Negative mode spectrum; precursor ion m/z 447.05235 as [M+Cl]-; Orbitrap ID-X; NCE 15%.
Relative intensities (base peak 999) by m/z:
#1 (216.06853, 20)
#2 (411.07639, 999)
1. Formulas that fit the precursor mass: C21H23Cl2FOS (-0.3 ppm), C16H20ClF3N2O3S (-1.4 ppm), C27H12N2O3 (-4.5 ppm), C12H22ClN6O4PS (-4.8 ppm); 124 CHNOPSFCl formulas within 5 ppm
2. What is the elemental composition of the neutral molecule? C16H20ClF3N2O3S
3. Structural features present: amide, sulfonamide, benzene ring, trifluoromethyl, aryl chloride
4. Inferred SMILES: CS(=O)(=O)N(CC(=O)Nc1cc(C(F)(F)F)ccc1Cl)C1CCCCC1
